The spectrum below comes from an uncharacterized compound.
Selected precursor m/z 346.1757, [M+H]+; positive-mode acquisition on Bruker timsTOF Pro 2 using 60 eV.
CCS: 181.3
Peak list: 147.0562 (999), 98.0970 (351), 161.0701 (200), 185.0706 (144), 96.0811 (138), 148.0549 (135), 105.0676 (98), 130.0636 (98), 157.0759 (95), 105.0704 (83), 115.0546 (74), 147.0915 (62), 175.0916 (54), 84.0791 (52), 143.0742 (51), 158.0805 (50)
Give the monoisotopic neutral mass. 345.1689
Annotated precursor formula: C18H24N3O4+
Neutral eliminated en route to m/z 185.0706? C7H15NO3
Peaks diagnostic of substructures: 84.0791 = tetrahydropyridinium (piperidine type)
Based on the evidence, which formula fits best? C18H23N3O4
Unsaturation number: 9
Write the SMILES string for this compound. CC1CC(C(=O)O)CN(C(=O)CCCc2ccc3[nH]c(=O)[nH]c3c2)C1
